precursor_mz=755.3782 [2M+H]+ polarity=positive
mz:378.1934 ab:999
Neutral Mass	377.1852
Formula	C21H23N5O2
Instrument	Bruker timsTOF Pro 2
Collision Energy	40 eV
Ccs	288.2
